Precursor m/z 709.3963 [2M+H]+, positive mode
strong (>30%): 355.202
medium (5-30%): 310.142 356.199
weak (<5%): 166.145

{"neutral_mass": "354.1943", "formula": "C21H26N2O3", "fragments": "355.202 C21H27N2O3+; 310.142 C19H20NO3+", "smiles": "COc1ccc2c(c1)CC(C(=O)Nc1ccc(CCN(C)C)cc1)CO2", "name": "N-{4-[2-(dimethylamino)ethyl]phenyl}-6-methoxy-3,4-dihydro-2H-1-benzopyran-3-carboxamide", "instrument": "Bruker timsTOF Pro 2", "collision_energy": "40 eV", "ccs": "257.2"}
